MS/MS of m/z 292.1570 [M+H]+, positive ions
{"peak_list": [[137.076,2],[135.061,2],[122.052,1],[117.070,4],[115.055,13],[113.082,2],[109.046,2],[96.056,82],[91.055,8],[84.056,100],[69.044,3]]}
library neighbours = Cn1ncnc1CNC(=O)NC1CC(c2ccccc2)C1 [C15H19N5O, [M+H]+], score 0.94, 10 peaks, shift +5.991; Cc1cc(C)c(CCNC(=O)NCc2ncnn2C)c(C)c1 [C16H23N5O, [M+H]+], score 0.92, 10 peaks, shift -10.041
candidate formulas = C14H18FN5O (+0.6 ppm), C11H19F2N5O2 (-3.3 ppm), C12H23FN3O2P (-5.0 ppm), C8H20F3N5O3 (-7.2 ppm); 17 CHNOPSFCl formulas within 10 ppm
formula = C14H18FN5O
fragments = 115.055 C9H7+; 96.056 C4H6N3+; 84.056 C3H6N3+
name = 1-[2-(4-fluoro-2-methylphenyl)ethyl]-3-[(1-methyl-1H-1,2,4-triazol-5-yl)methyl]urea
smiles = Cc1cc(F)ccc1CCNC(=O)NCc1ncnn1C
instrument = Bruker timsTOF Pro 2
collision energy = 60 eV
ccs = 158.9
